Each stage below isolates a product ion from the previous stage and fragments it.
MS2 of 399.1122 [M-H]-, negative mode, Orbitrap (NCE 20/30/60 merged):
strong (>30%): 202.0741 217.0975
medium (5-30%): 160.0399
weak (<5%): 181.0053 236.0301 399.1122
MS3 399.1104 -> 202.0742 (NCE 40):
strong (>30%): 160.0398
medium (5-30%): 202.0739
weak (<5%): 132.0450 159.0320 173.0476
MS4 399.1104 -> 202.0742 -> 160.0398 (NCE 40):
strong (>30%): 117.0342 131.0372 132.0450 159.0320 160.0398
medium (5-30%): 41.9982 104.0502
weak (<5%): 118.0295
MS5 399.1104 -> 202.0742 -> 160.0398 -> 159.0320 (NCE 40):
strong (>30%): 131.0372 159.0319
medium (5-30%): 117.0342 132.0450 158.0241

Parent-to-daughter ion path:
C21H20ClN2O4- -(C10H10ClO2)-> C11H10N2O2- -(C2H4N)-> C9H6NO2- -(H)-> C9H5NO2-
Anyone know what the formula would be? C21H21ClN2O4. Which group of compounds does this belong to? Benzene and substituted derivatives. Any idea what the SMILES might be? COc1ccc2c(c1)C1(CCN(C(=O)Cc3ccc(OC)c(Cl)c3)C1)C(=O)N2. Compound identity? 1'-[2-(3-CHLORO-4-METHOXYPHENYL)ACETYL]-5-METHOXY-1,2-DIHYDROSPIRO[INDOLE-3,3'-PYRROLIDIN]-2-ONE.
